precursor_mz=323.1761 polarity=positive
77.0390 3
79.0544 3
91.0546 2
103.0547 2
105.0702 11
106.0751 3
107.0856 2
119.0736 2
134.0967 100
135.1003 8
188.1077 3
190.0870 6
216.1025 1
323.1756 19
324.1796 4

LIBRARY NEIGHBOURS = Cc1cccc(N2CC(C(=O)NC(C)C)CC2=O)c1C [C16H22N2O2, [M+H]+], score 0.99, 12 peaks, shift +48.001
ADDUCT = [M+H]+
CANDIDATE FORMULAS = C20H22N2O2 (+2.2 ppm), C18H27O3P (-3.0 ppm), C12H26N4O4S (+4.2 ppm), C13H27FN4S2 (+8.4 ppm); 28 CHNOPSFCl formulas within 10 ppm
FORMULA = C20H22N2O2
FRAGMENTS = 190.0870 C11H12NO2+; 134.0967 C9H12N+; 105.0702 C8H9+; 79.0544 C6H7+
RDBE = 11
GROUPS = amide, lactam, benzene ring
NAME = 1-(2,3-dimethylphenyl)-N-(2-methylphenyl)-5-oxopyrrolidine-3-carboxamide
SMILES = Cc1ccccc1NC(=O)C1CC(=O)N(c2cccc(C)c2C)C1
INSTRUMENT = Bruker timsTOF Pro 2
COLLISION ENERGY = 20/40/60 eV combined
CCS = 181.7
